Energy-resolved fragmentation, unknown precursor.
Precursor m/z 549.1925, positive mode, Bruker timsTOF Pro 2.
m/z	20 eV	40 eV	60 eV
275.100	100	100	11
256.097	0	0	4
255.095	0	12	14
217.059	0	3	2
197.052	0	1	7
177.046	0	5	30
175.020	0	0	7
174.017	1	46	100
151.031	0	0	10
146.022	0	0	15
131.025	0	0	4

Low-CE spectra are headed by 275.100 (C12H14F3N2O2+); high-CE spectra are headed by 174.017 (C7H3F3NO+).
Question: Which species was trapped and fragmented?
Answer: [2M+H]+
Question: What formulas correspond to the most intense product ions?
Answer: 275.100 C12H14F3N2O2+, 177.046 C9H6FN2O+, 174.017 C7H3F3NO+, 146.022 C6H3F3N+
Question: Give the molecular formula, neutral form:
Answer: C12H13F3N2O2
Question: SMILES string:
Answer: CC1COCCN1C(=O)c1cccnc1C(F)(F)F
